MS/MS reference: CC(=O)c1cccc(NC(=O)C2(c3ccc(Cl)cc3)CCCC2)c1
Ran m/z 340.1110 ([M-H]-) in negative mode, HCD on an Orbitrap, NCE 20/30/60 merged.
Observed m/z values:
340.1115	999 "C20H19ClNO2-"
177.0471	718 "C11H10Cl-"
179.0628	309 "C11H12Cl-"
126.9952	57
160.0400	40 "C9H6NO2-"
175.0314	38 "C11H8Cl-"
143.0863	30 "C11H11-"
141.0708	23 "C11H9-"
